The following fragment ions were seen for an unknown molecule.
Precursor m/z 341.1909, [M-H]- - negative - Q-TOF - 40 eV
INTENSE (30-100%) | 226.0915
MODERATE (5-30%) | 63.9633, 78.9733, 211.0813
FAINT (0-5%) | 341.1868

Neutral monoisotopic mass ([M-H]-): 341.1909 + 1.0073 = 342.1982 Da
For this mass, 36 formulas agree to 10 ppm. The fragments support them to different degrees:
C17H30N2O3S +1.4 ppm, 100%
C14H31FN2O4S -2.0 ppm, 100%
C18H23FN6 +4.0 ppm, 90%
Equal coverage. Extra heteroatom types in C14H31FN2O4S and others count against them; C17H30N2O3S stands (+1.4 ppm, RDBE 4).
Peak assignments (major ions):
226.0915 C11H16NO2S-, loss of C6H13NO
211.0813 C11H15O2S-, loss of C6H14N2O
78.9733 HNO2S-, loss of C17H28NO
63.9633 O2S-, loss of C17H29N2O
Matched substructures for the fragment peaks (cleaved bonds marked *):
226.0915 *NS(=O)(=O)c1c(C)c(C)c(C)c(C)c1C
211.0813 *S(=O)(=O)c1c(C)c(C)c(C)c(C)c1C
78.9733 *NS(*)(=O)=O
Correct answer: Cc1c(C)c(C)c(S(=O)(=O)NCC(C)(O)CN(C)C)c(C)c1C with formula C17H30N2O3S
